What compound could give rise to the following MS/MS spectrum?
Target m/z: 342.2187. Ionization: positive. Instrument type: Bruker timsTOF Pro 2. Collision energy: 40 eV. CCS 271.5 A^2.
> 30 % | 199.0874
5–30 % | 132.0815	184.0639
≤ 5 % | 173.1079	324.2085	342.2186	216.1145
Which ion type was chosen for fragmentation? [M+H]+. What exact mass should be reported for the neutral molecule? 341.2103. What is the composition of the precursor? C20H28N3O2+. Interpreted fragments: 199.0874 C12H11N2O+, 184.0639 C11H8N2O+, 132.0815 C9H10N+. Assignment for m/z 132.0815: C9H10N+. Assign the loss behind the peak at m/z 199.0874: C8H17NO. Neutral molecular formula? C20H27N3O2. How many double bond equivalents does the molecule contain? 9. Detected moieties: amide, alcohol, benzene ring, pyrazole. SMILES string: N(CC1(O)CCCCCC1)C(=O)c1cnn(-c2ccccc2)c1CC. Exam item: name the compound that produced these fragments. 5-ethyl-N-[(1-hydroxycycloheptyl)methyl]-1-phenyl-1H-pyrazole-4-carboxamide.
